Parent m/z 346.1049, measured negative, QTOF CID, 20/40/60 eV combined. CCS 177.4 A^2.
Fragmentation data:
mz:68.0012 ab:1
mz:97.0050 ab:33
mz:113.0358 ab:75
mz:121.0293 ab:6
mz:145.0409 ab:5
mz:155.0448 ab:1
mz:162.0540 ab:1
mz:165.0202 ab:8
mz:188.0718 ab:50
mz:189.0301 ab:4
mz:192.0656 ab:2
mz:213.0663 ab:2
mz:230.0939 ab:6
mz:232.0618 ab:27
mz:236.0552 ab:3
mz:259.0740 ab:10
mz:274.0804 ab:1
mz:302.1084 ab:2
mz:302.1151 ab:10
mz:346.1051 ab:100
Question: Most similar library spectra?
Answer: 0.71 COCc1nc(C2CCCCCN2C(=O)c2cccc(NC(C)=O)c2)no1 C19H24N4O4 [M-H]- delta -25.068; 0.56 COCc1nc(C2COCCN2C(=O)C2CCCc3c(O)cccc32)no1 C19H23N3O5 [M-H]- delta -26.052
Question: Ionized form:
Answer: [M-H]-
Question: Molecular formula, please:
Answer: C16H17N3O6
Question: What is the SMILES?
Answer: COCc1nc(C2COCCN2C(=O)c2cccc(C(=O)O)c2)no1
